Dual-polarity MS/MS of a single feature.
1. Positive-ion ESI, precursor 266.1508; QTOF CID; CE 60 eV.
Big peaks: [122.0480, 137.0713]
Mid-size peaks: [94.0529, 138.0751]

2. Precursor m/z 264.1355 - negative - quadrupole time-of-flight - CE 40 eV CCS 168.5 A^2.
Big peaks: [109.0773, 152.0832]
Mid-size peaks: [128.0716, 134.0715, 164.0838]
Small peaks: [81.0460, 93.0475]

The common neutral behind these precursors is 265.1435 from 266.1508 as [M+H]+; 265.1428 from 264.1355 as [M-H]-.
{"formula": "C13H19N3O3", "fragments": "from the [M-H]- precursor, 164.0838 C8H10N3O-; 152.0832 C7H10N3O-; 134.0715 C7H8N3-; 128.0716 C6H10NO2-; 109.0773 C6H9N2-", "smiles": "CC(C)c1cc(C(=O)NCC2(C(=O)O)CCC2)n[nH]1"}
